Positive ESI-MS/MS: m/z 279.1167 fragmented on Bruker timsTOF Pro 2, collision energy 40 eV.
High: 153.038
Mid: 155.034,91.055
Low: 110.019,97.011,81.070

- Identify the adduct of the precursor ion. [M+H]+
- Which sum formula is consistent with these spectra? C14H18N2O2S
- Can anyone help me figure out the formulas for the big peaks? 153.038 C8H9OS+
- What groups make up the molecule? amide; thiophene
- Proposed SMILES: CCc1cc(C(=O)N(C)Cc2cc(C)on2)sc1C
